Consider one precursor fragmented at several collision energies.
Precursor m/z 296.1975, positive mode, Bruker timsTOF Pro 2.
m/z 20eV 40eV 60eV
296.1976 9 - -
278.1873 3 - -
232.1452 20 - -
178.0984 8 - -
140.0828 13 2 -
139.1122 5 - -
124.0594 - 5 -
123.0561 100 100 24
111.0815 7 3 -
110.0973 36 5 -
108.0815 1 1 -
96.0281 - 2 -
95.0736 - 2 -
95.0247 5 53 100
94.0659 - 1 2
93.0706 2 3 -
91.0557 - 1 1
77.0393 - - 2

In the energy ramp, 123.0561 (C6H7N2O+) starts as the base peak and 95.0247 (C4H3N2O+) ends as it.
Adduct	[M+H]+
Formula	C15H25N3O3
Smiles	CCOC1CC(O)(CNC(=O)c2cnn(CC)c2)C1(C)C
Name	N-[(3-ethoxy-1-hydroxy-2,2-dimethylcyclobutyl)methyl]-1-ethyl-1H-pyrazole-4-carboxamide
